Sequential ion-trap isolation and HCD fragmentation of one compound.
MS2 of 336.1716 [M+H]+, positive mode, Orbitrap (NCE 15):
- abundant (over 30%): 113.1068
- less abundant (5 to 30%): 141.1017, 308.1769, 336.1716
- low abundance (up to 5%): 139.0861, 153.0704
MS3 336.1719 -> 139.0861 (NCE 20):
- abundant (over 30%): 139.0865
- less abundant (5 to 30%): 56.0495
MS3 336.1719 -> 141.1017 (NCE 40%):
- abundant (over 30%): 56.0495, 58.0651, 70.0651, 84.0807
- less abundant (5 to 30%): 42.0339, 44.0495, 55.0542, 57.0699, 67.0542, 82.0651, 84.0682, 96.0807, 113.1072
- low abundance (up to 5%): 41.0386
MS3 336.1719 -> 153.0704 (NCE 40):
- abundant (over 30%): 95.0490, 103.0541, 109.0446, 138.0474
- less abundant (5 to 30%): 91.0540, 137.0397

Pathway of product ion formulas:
C17H23FN3O3+ -(C10H12FNO2)-> C7H11N2O+
C17H23FN3O3+ -(C10H10FNO2)-> C7H13N2O+
Candidate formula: C17H22FN3O3. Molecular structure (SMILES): C(=O)(NCCc1ccc(OC)c(F)c1)N1CCN(C2CC2)C(=O)C1.
